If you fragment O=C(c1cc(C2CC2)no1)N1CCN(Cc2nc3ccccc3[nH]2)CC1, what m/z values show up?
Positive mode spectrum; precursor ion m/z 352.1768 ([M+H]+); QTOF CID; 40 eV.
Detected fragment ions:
S over 30%: [234.1245	131.0609]
M 5 to 30%: [205.0980	179.0821	136.0398	108.0448	99.0920]
W up to 5%: [222.1243]
CCS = 187.2
